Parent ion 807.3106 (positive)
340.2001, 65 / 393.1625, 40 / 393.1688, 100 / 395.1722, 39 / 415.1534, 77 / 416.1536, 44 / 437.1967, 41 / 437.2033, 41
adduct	[2M+Na]+
formula	C19H25ClN4O3
precursor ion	C38H50Cl2N8NaO6+
instrument	Bruker timsTOF Pro 2
collision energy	20 eV
ccs	261.3
